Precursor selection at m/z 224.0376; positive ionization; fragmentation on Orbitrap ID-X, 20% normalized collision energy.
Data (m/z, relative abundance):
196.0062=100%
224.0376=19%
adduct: [M+H]+
fragments: 196.0062 C8H6NO3S+
formula: C10H9NO3S
rdbe: 7
smiles: CCOc1ccnc2sc(C(=O)O)cc12
name: 4-Ethoxythieno[2,3-b]pyridine-2-carboxylic acid
